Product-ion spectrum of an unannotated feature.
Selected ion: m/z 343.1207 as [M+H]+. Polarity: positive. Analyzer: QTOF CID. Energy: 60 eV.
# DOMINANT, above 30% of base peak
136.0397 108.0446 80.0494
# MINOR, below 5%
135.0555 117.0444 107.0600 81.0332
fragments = 136.0397 C7H6NO2+; 108.0446 C6H6NO+; 80.0494 C5H6N+
formula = C17H15FN4O3
rdbe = 12
groups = amide; benzene ring; pyridine; aryl fluoride
smiles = Fc1cccc(-c2noc(C(C)NC(=O)c3ccc(C)[nH]c3=O)n2)c1
name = N-{1-[3-(3-fluorophenyl)-1,2,4-oxadiazol-5-yl]ethyl}-6-methyl-2-oxo-1,2-dihydropyridine-3-carboxamide
